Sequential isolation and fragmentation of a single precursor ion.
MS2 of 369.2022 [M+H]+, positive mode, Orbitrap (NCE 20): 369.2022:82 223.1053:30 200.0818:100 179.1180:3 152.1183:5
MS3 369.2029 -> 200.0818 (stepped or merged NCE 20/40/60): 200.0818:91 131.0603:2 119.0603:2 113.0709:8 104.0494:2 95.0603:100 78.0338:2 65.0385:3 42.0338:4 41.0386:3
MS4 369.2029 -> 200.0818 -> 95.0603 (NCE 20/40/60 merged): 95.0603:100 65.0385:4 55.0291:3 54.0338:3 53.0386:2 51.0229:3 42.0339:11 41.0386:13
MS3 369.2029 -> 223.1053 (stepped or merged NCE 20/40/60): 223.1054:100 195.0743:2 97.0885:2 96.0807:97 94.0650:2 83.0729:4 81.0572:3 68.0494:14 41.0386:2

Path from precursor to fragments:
C19H25N6O2+ -(C8H15N3O)-> C11H10N3O+ -(C6H3NO)-> C5H7N2+
1. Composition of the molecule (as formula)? C19H24N6O2
2. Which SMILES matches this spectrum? Cc1cc(C)n(-c2ccc(C(=O)N3CCC(N4CCNC4=O)CC3)cn2)n1
